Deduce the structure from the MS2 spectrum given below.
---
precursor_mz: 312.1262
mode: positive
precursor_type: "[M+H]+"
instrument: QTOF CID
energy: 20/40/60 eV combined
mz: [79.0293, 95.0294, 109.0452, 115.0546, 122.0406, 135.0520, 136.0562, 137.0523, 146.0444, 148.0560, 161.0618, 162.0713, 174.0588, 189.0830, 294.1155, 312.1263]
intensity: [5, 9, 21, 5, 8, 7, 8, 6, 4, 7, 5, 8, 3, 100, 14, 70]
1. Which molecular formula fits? C16H14FN5O
2. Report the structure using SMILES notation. O=C(NCCc1ccn(-c2ccc(F)cc2)n1)c1cnccn1
